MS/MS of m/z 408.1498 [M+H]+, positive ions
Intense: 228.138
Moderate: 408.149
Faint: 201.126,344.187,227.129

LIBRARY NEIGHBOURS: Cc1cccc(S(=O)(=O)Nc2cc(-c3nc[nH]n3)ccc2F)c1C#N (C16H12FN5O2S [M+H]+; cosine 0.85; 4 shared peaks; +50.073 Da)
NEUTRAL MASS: 407.1416
FORMULA: C21H21N5O2S
SMILES: N#Cc1ccc(CS(=O)(=O)Nc2cccc(-c3nnc4n3CCCCC4)c2)cc1
INSTRUMENT: Bruker timsTOF Pro 2
COLLISION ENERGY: 40 eV
CCS: 187.9
